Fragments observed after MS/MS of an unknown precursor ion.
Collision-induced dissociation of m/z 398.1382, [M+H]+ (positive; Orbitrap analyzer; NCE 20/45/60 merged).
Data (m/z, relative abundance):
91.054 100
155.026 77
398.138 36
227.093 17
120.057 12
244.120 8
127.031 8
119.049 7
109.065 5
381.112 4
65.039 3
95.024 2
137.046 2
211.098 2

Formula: C20H20ClN5O2
Smiles: NC(=O)c1cnc(NCCc2ccc(O)c(Cl)c2)nc1NCc1ccccc1
